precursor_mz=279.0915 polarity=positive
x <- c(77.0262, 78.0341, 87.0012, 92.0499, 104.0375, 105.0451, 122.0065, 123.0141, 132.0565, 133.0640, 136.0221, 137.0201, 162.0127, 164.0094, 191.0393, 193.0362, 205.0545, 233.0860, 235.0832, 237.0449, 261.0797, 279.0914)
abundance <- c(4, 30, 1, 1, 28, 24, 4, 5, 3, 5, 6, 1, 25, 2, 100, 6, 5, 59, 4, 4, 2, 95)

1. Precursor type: [M+H]+
2. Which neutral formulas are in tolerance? C8H17ClF2N2O4 (-1.0 ppm), C12H14N4O2S (+1.7 ppm), C11H19ClN2O2S (-4.9 ppm), C9H12F2N4O4 (+5.6 ppm); 35 CHNOPSFCl formulas within 10 ppm
3. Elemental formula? C12H14N4O2S
4. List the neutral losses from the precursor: C3H6 (propene) to 237.0449, CH2O2 (formic acid (or H2O + CO)) to 233.0860
5. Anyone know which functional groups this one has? carboxylic acid; pyridine
6. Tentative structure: n1nc(-c2ccccn2)sc1N(CCC)CC(=O)O
7. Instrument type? Bruker timsTOF Pro 2
8. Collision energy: 20/40/60 eV combined
9. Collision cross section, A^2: 159.8
